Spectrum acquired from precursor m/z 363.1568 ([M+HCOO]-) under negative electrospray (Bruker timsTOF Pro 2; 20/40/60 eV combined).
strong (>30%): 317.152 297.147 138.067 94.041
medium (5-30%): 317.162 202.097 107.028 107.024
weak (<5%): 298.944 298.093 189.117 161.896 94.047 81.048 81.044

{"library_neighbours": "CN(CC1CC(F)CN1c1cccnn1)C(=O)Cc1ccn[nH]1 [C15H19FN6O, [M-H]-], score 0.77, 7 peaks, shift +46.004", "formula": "C15H19FN6O", "fragments": "317.152 C15H18FN6O-, 297.147 C15H17N6O-, 138.067 C6H8N3O-", "smiles": "N(C)(CC1CC(F)CN1c1ccncn1)C(=O)Cc1ccn[nH]1", "name": "N-{[(2S,4S)-4-fluoro-1-(pyrimidin-4-yl)pyrrolidin-2-yl]methyl}-N-methyl-2-(1H-pyrazol-5-yl)acetamide"}
